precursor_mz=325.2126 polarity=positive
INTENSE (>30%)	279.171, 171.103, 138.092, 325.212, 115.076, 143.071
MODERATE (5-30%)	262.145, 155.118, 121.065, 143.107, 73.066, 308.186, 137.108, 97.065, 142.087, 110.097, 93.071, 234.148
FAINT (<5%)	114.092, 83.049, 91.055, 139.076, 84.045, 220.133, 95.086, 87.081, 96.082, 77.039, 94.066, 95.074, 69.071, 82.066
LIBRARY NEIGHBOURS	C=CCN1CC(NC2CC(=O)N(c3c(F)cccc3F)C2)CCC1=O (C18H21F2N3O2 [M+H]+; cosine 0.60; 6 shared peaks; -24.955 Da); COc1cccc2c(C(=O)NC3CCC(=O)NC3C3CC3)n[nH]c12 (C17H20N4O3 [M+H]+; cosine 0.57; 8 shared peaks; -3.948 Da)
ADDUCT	[M+H]+
NEUTRAL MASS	324.2049
CANDIDATE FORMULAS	C17H34ClFS (-0.2 ppm), C17H28N2O4 (+1.3 ppm), C12H29ClN6O2 (+3.9 ppm), C16H33ClO4 (-4.4 ppm); 23 CHNOPSFCl formulas within 10 ppm
FORMULA	C17H28N2O4
FRAGMENTS	279.171 C15H23N2O3+, 262.145 C15H20NO3+, 171.103 C9H15O3+, 155.118 C8H15N2O+, 143.071 C7H11O3+, 138.092 C8H12NO+, 121.065 C8H9O+, 115.076 C6H11O2+
SMILES	CCOC(=O)CC(C)(C)CC(=O)NC1CCC(=O)NC1C1CC1
INSTRUMENT	Bruker timsTOF Pro 2
COLLISION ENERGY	stepped 20/40/60 eV
CCS	182.4
